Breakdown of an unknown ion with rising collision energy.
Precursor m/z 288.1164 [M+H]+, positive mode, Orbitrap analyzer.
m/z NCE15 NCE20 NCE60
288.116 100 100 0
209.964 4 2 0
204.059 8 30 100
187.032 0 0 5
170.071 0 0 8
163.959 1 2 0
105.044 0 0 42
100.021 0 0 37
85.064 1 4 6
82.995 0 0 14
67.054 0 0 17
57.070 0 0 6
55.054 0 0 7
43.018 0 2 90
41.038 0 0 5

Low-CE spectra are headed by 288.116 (C15H18N3OS+); high-CE spectra are headed by 204.059 (C10H10N3S+).
Fragments: 204.059 C10H10N3S+; 82.995 C4H3S+; 67.054 C5H7+; 43.018 C2H3O+
Formula: C15H17N3OS
Smiles: Cc1cc(SCC2CCCO2)nc(-c2ccccn2)n1
